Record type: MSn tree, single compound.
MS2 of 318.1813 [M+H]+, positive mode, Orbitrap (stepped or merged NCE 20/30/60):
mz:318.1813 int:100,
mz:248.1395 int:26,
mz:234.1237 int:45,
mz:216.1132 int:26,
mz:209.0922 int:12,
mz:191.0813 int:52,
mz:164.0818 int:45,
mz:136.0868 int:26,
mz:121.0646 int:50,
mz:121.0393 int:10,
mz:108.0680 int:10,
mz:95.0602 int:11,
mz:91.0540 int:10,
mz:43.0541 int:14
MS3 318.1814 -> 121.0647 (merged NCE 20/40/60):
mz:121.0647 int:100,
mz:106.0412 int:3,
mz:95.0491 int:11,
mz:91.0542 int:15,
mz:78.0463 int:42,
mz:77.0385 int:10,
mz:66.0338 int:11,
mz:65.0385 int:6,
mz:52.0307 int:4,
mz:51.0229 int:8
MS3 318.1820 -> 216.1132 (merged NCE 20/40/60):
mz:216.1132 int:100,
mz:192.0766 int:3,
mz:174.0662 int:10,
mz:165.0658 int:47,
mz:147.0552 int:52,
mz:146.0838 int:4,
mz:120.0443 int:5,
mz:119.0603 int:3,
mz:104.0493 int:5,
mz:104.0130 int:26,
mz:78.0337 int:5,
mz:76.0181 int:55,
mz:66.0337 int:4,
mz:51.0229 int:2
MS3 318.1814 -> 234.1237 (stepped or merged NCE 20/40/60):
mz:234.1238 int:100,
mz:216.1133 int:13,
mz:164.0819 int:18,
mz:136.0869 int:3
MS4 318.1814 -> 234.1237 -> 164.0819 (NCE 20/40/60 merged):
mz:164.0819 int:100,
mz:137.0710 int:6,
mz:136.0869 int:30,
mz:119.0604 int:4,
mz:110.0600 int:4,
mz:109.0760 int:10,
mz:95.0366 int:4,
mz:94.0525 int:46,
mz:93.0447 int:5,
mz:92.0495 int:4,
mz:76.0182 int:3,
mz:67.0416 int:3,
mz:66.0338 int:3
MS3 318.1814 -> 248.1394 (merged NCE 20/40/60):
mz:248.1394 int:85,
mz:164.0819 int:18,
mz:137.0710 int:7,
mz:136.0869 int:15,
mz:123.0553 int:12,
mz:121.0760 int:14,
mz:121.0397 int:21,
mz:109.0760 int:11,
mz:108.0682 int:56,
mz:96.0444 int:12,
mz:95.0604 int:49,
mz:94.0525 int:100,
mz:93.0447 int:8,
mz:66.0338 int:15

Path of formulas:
C17H24N3O3+ -(C9H15N3O2)-> C8H9O+
C17H24N3O3+ -(C5H10O2)-> C12H14N3O+
C17H24N3O3+ -(C5H8O)-> C12H16N3O2+ -(C4H6O)-> C8H10N3O+
C17H24N3O3+ -(C4H6O)-> C13H18N3O2+
1. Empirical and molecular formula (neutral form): C17H23N3O3
2. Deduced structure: CC(C)C(=O)Nc1cc(C(=O)N2CCOCC2C2CC2)ccn1
